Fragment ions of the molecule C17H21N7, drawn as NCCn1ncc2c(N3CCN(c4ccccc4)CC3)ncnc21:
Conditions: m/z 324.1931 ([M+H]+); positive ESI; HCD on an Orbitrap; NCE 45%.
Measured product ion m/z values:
104.0494 2 C7H6N+
120.0806 3 C8H10N+
121.0508 5 C5H5N4+
146.0963 5 C10H12N+
147.0664 4 C7H7N4+
160.0868 2
161.1071 4 C10H13N2+
162.0773 28 C7H8N5+
188.0930 19 C9H10N5+
205.1196 10 C9H13N6+
214.1088 3 C11H12N5+
214.1338 5
231.1353 2 C11H15N6+
281.1511 100 C15H17N6+
307.1666 43 C17H19N6+
324.1931 22 C17H22N7+
